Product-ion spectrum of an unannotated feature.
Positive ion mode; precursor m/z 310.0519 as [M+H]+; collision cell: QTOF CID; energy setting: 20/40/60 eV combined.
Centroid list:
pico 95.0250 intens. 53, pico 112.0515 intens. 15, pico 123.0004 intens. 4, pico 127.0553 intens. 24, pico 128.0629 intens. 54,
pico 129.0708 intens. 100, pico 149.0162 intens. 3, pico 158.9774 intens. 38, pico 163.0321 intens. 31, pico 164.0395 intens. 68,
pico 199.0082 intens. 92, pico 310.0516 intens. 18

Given [M+H]+, one obtains M = 310.0519 - 1.0073 = 309.0446 Da.
68 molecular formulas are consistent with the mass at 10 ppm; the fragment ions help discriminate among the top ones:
C10H8FN7O2S +0.7 ppm, 100%
C11H12N5O2PS -1.0 ppm, 100%
C12H12ClN5OS -1.6 ppm, 100%
C14H13Cl2N3O +3.4 ppm, 100%
Tied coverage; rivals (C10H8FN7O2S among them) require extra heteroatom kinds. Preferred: C14H13Cl2N3O, +3.4 ppm, RDBE 9.
Interpreting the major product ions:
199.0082 C10H9Cl2+, loss of C4H5N3O
164.0395 C10H9Cl+, loss of C4H5ClN3O
163.0321 C10H8Cl+, loss of C4H6ClN3O
158.9774 C7H5Cl2+, loss of C7H9N3O
129.0708 C10H9+, loss of C4H5Cl2N3O
128.0629 C10H8+, loss of C4H6Cl2N3O
127.0553 C10H7+, loss of C4H7Cl2N3O
Fragment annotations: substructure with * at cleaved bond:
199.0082 *C1CC(c2ccc(Cl)c(Cl)c2)C1
158.9774 *C(*)c1ccc(Cl)c(Cl)c1
On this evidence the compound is N-[(1r,3r)-3-(3,4-dichlorophenyl)cyclobutyl]-1H-pyrazole-3-carboxamide (C14H13Cl2N3O), SMILES O=C(NC1CC(c2ccc(Cl)c(Cl)c2)C1)c1cc[nH]n1.
